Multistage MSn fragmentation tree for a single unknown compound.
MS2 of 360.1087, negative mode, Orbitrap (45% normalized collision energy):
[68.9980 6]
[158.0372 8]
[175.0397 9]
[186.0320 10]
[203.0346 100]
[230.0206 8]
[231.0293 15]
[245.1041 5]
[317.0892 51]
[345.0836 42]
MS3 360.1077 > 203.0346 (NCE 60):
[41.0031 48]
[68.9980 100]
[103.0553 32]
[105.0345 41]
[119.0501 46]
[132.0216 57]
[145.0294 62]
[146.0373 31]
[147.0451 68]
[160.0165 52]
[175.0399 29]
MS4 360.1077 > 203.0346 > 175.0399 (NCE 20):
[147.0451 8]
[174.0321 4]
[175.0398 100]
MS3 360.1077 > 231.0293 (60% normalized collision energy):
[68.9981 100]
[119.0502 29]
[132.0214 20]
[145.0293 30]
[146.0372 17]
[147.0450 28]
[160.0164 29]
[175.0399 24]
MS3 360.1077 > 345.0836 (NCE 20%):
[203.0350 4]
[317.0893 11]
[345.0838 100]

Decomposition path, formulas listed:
C18H18NO7- -(C7H11NO3)-> C11H7O4- -(CO)-> C10H7O3-
C18H18NO7- -(C6H11NO2)-> C12H7O5-
C18H18NO7- -(CH3)-> C17H15NO7-
{"adduct": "[M-H]-", "formula": "C18H19NO7", "smiles": "COc1cc2c(C)c(CC(=O)N3CCOCC3)c(=O)oc2c(C=O)c1O"}
